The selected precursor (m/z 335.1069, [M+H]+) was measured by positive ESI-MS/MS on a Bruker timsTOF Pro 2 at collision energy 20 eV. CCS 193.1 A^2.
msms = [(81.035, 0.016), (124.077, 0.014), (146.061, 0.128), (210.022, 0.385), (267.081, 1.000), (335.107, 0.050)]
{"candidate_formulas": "C12H25F2O2PS2 (-1.6 ppm), C16H18N2O4S (+2.7 ppm), C12H22F3O3PS (+5.0 ppm), C12H24ClFO5S (-6.2 ppm), C22H13F3 (+8.0 ppm); 90 CHNOPSFCl formulas within 10 ppm", "formula": "C16H18N2O4S", "fragments": "267.081 C12H15N2O3S+; 210.022 C9H8NO3S+; 146.061 C9H8NO+", "groups": "lactam, sulfonamide, benzene ring, furan", "smiles": "CCN(Cc1ccoc1)S(=O)(=O)c1ccc2c(c1)C(=O)NCC2"}
